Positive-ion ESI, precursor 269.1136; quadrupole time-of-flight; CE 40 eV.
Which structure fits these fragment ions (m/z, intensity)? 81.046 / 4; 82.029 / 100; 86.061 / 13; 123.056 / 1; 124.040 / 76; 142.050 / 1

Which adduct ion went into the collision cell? [M+H]+
Neutral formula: C12H16N2O5
What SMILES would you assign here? Cc1noc(C)c1C(=O)N1CCOCC1CC(=O)O
